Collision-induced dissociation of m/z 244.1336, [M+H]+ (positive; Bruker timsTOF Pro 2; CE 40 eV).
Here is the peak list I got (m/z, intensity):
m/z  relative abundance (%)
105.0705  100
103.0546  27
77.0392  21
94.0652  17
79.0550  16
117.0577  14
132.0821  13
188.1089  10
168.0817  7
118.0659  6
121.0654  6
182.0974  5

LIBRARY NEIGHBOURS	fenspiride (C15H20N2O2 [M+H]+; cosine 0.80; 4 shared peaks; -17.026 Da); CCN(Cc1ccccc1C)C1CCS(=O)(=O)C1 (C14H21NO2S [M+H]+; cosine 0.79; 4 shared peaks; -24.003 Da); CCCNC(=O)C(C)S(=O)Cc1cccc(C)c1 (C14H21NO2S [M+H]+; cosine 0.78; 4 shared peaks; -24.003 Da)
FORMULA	C15H17NO2
FRAGMENTS	188.1089 C12H14NO+; 132.0821 C9H10N+; 117.0577 C8H7N+; 105.0705 C8H9+; 103.0546 C8H7+; 94.0652 C6H8N+; 79.0550 C6H7+; 77.0392 C6H5+
SMILES	O=C(C1Cc2ccccc21)N1CC(O)C2(CC2)C1
NAME	5-{bicyclo[4.2.0]octa-1,3,5-triene-7-carbonyl}-5-azaspiro[2.4]heptan-7-ol
